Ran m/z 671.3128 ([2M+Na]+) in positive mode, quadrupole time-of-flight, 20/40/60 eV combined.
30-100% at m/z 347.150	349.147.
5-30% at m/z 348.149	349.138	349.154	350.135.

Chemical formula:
C17H25ClN2O2
